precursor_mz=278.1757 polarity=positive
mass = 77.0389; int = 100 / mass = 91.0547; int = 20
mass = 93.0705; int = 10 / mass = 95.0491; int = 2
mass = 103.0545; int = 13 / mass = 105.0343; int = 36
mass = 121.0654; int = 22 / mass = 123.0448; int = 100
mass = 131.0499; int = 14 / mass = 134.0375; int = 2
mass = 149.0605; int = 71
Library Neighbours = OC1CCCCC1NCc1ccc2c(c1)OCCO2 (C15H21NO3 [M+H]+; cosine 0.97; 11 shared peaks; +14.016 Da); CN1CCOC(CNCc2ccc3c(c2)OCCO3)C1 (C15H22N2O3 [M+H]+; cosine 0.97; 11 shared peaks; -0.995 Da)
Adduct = [M+H]+
Formula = C16H23NO3
Fragments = 149.0605 C9H9O2+, 131.0499 C9H7O+, 123.0448 C7H7O2+, 121.0654 C8H9O+, 105.0343 C7H5O+, 103.0545 C8H7+, 91.0547 C7H7+, 77.0389 C6H5+
Smiles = CC(O)C1CCCCN1Cc1ccc2c(c1)OCCO2
Instrument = Bruker timsTOF Pro 2
Collision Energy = 60 eV
Ccs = 165.1
